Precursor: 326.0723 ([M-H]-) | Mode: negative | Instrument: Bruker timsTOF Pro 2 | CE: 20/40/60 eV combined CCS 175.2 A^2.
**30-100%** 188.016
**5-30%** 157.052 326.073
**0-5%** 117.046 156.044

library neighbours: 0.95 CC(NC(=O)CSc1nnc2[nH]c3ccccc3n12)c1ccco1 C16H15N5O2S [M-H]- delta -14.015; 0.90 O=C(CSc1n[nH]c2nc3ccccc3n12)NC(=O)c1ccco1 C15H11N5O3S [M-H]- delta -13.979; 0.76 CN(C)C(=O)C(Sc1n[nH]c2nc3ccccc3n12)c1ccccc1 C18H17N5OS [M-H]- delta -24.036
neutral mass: 327.0790
formula: C15H13N5O2S
smiles: O=C(CSc1nnc2[nH]c3ccccc3n12)NCc1ccco1
